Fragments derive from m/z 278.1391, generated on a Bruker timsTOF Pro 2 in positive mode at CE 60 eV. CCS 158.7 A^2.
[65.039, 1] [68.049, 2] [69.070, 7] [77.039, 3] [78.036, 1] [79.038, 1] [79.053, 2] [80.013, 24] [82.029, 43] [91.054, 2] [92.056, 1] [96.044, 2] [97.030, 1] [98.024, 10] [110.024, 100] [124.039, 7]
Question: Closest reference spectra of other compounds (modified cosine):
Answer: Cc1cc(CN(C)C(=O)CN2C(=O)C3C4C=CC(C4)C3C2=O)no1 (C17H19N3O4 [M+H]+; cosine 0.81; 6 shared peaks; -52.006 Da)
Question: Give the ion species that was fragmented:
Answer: [M+H]+
Question: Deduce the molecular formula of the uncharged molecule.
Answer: C15H19NO4
Question: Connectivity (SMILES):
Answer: CC(C)CC(C(=O)O)N1C(=O)C2C3C=CC(C3)C2C1=O
